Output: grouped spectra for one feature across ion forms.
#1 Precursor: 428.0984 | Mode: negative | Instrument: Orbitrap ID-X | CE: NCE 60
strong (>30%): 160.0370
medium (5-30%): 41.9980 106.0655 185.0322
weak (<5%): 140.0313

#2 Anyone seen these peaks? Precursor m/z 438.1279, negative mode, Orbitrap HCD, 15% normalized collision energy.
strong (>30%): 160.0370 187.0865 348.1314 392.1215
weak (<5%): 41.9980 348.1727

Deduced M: 393.1290 from 428.0984 as [M+Cl]-, 393.1297 from 438.1279 as [M+HCOO]-.
Identify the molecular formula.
C19H18F3N3O3
Which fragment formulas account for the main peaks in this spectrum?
from the [M+Cl]- precursor, 185.0322 C8H4F3N2-, 160.0370 C7H5F3N-, 140.0313 C7H4F2N-, 106.0655 C7H8N-, 41.9980 CNO-
Structure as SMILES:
Cc1ccc(N2CC(CNC(=O)Nc3ccccc3C(F)(F)F)OC2=O)cc1
